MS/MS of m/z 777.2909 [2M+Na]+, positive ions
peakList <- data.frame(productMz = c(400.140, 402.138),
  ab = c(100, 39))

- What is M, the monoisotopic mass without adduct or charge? 377.1506
- MolecularFormula: C19H24ClN3O3
- Elemental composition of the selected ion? C38H48Cl2N6NaO6+
- Label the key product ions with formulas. 400.140 C19H24ClN3NaO3+
- Instrument: Bruker timsTOF Pro 2
- Energy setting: 60 eV
- Collision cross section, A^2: 275.3
